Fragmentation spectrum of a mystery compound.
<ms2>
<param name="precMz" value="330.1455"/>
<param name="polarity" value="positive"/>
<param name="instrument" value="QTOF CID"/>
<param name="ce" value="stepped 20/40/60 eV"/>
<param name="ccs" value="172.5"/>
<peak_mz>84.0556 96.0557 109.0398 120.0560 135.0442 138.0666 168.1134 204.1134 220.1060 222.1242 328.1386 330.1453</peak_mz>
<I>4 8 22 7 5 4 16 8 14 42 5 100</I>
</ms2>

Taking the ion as [M+H]+, the neutral mass is 330.1455 - 1.0073 = 329.1382 Da.
Filtering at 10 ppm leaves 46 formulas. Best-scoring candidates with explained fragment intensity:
C10H19N9O2S -0.1 ppm, 96%
C14H20FN3O5 -1.4 ppm, 96%
C17H19N3O4 +2.0 ppm, 96%
C12H20ClN7O2 +4.6 ppm, 96%
Equal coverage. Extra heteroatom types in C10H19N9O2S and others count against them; C17H19N3O4 stands (+2.0 ppm, RDBE 10).
How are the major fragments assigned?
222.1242 C11H16N3O2+, loss of C6H4O2
220.1060 C11H14N3O2+, loss of C6H6O2
204.1134 C11H14N3O+, loss of C6H6O3
168.1134 C8H14N3O+, loss of C9H6O3
138.0666 C6H8N3O+, loss of C11H12O3
135.0442 C8H7O2+, loss of C9H13N3O2
120.0560 C6H6N3+, loss of C11H14O4
109.0398 C5H5N2O+, loss of C12H15NO3
96.0557 C4H6N3+, loss of C13H14O4
Here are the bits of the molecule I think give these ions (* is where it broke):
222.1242 *CC(*)C(=O)Nc1ccnn1CC1CCOC1
220.1060 *CC(*)C(=O)Nc1ccnn1CC1CCOC1
168.1134 *Nc1ccnn1CC1CCOC1
135.0442 *C1COc2ccccc2O1
With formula C17H19N3O4, the structure that explains the spectrum is O=C(Nc1ccnn1CC1CCOC1)C1COc2ccccc2O1.
